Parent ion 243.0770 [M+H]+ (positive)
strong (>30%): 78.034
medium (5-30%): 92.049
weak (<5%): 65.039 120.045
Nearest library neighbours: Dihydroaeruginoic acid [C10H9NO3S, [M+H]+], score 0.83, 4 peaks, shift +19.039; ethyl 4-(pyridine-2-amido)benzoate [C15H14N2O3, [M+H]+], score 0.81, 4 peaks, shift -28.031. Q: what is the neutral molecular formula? C13H10N2O3. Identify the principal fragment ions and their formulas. 92.049 C6H6N+, 78.034 C5H4N+. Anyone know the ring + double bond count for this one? 10. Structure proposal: O=C(O)c1ccc(NC(=O)c2ccccn2)cc1. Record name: 4-(pyridine-2-amido)benzoic acid. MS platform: Bruker timsTOF Pro 2. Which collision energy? 60 eV. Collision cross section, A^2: 157.8.
